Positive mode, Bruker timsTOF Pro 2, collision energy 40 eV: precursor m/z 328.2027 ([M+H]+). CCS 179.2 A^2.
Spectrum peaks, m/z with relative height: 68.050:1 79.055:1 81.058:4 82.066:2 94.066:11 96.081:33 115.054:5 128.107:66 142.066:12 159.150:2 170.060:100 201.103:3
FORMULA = C19H25N3O2
SMILES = COC1CC(CN(C)C(=O)Cc2cnc3ccccc3c2)N(C)C1
